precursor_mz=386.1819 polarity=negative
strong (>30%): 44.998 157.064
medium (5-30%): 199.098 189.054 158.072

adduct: [M+HCOO]-
formula: C18H23N5O2
fragments: 158.072 C9H8N3-, 157.064 C9H7N3-
smiles: O=C(NC1CCC(O)CC1)N1CCn2c(nnc2-c2ccccc2)C1
instrument: Orbitrap ID-X
collision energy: NCE 60%
